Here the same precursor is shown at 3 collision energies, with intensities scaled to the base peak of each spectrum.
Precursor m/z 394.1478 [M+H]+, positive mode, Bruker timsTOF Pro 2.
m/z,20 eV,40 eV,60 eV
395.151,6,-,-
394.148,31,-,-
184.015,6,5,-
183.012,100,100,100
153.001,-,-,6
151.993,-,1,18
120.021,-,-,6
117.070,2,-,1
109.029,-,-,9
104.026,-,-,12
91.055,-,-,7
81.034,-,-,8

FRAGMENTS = 183.012 C8H7O3S+, 151.993 C7H4O2S+, 104.026 C7H4O+
FORMULA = C23H23NO3S
NAME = N-(3,3-diphenylpropyl)-2-methanesulfonylbenzamide
SMILES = N(CCC(c1ccccc1)c1ccccc1)C(=O)c1ccccc1S(C)(=O)=O
